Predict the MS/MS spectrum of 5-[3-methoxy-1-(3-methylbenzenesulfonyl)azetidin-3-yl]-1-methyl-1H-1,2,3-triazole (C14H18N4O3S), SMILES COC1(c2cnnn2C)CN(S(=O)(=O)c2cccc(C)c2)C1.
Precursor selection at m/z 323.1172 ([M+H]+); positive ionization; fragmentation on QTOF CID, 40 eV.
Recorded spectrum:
MAJOR | 140.0828 [C6H10N3O+]
MODERATE | 125.0590 97.0641
Ion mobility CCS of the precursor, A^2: 175.6
